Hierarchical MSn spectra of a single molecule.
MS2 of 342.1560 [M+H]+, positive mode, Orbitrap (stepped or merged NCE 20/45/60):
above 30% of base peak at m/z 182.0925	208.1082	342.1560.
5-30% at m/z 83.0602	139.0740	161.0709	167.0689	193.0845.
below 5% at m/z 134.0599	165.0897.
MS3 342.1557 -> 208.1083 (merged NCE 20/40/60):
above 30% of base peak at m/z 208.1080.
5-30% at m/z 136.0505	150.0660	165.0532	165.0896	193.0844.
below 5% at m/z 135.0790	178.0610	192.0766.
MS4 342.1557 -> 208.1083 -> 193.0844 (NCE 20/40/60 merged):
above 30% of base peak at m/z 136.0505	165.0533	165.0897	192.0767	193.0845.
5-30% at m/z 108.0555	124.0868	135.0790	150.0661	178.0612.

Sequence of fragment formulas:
C17H20N5O3+ -(C7H6N2O)-> C10H14N3O2+ -(CH3)-> C9H11N3O2+
Formula: C17H19N5O3
Smiles: n1c(N2CCN(c3nc(OC)cc(OC)n3)CC2)oc2ccccc12
Name: 2-[4-(4,6-dimethoxypyrimidin-2-yl)piperazin-1-yl]-1,3-benzoxazole
